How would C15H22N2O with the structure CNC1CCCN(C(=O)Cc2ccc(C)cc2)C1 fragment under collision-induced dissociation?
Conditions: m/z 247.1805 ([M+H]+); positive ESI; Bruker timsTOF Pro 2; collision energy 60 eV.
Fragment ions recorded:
# mass,relative abundance,Ion
105.0703,100,C8H9+
84.0809,59,C5H10N+
77.0387,46,C6H5+
79.0545,34,C6H7+
103.0544,24,C8H7+
Ion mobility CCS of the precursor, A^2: 157.1
